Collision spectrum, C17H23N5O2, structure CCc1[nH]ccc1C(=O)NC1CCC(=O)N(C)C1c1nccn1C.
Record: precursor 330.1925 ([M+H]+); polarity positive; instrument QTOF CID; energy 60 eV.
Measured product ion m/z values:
77.039 4
78.034 2
79.042 19
83.061 9
93.058 6
94.029 3
94.066 38
96.069 4
97.076 2
107.037 25
109.077 6
122.061 100
123.092 5
133.077 2
150.103 13
178.098 2
